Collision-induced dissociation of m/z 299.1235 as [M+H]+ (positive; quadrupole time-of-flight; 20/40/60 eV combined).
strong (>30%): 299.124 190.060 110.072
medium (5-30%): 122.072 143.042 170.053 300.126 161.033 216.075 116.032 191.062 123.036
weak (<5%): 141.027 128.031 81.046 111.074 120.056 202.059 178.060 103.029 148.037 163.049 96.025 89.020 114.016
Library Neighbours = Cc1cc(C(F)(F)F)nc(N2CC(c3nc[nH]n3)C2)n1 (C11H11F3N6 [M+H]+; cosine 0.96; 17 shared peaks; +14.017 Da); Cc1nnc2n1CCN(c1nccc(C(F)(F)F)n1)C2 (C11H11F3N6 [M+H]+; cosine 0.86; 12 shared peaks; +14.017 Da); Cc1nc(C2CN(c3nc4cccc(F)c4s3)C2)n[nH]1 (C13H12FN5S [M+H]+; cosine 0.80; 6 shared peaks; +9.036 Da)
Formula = C12H13F3N6
Rdbe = 8
Smiles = Cc1cc(C(F)(F)F)nc(N2CC(c3n[nH]c(C)n3)C2)n1
